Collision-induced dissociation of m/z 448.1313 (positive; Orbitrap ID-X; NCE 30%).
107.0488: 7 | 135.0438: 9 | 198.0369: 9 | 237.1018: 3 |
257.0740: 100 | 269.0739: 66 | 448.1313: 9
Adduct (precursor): [M+H]+
Give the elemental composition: C24H21N3O4S
Formula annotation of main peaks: 269.0739 C15H13N2OS+, 257.0740 C14H13N2OS+, 198.0369 C12H8NS+, 135.0438 C8H7O2+, 107.0488 C7H7O+
Unsaturation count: 16
Predicted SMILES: CCN1C(=O)c2cccnc2Sc2cc(CNC(=O)C3COc4ccccc4O3)ccc21
